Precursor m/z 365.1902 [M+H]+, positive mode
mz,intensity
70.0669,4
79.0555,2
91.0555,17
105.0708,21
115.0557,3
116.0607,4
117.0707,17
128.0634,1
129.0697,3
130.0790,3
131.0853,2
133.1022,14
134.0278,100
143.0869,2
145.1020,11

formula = C19H28N2O3S
fragments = 134.0278 C4H8NO2S+, 133.1022 C10H13+, 117.0707 C9H9+, 105.0708 C8H9+, 91.0555 C7H7+
rdbe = 7
groups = amide, sulfonamide, benzene ring, piperidine
smiles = CC(C)c1ccc(C2CCCCN2C(=O)CN2CCCS2(=O)=O)cc1
instrument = Bruker timsTOF Pro 2
collision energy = 60 eV
ccs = 190.7
